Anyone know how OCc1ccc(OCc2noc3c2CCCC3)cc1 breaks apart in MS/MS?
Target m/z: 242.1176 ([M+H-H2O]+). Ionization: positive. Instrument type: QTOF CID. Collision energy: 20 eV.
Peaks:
{"peaks": {"136.076": [1000, "C8H10NO+"], "242.118": [370, "C15H16NO2+"], "154.087": [115, "C8H12NO2+"], "79.055": [110, "C6H7+"], "81.070": [93, "C6H9+"], "108.081": [74, "C7H10N+"], "91.054": [52, "C7H7+"], "119.050": [45, "C8H7O+"], "80.050": [38, "C5H6N+"], "200.107": [37, "C13H14NO+"], "214.121": 36, "224.107": [33, "C15H14NO+"], "205.066": 22}}
Collision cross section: 154.3
